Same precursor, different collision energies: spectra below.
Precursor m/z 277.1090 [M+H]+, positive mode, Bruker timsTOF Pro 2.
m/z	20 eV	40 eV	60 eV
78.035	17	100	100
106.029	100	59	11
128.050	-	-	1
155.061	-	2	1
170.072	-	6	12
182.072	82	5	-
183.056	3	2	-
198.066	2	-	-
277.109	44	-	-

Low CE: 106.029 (C6H4NO+) most intense. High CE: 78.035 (C5H4N+) most intense.
Question: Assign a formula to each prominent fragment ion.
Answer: 182.072 C11H8N3+; 170.072 C10H8N3+; 106.029 C6H4NO+; 78.035 C5H4N+
Question: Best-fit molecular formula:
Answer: C16H12N4O
Question: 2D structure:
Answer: c1cccnc1N(C(=O)c1cccnc1)c1ccccn1
